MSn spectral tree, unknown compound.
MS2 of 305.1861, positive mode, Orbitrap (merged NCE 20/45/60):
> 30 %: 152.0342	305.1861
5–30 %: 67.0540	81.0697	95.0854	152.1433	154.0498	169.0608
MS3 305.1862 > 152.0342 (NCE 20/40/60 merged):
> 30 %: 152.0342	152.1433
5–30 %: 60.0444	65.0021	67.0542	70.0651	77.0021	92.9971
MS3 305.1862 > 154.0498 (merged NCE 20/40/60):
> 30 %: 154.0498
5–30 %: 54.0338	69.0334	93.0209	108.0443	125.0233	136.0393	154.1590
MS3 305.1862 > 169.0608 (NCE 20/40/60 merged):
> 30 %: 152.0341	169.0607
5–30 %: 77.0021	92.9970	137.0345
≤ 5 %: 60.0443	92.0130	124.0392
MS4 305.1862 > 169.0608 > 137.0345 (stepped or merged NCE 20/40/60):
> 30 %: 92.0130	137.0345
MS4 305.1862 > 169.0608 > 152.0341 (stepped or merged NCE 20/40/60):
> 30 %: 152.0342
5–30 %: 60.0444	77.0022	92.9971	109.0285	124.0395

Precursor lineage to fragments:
C17H25N2O3+ -(C10H19N)-> C7H6NO3+
C17H25N2O3+ -(C10H17N)-> C7H8NO3+
C17H25N2O3+ -(C10H16)-> C7H9N2O3+ -(CH4O)-> C6H5N2O2+
C17H25N2O3+ -(C10H16)-> C7H9N2O3+ -(H3N)-> C7H6NO3+
Which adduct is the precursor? [M+H]+. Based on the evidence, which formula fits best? C17H24N2O3. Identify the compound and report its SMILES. COc1cc(=O)[nH]cc1C(=O)N1CCCC1C1CCCCC1.
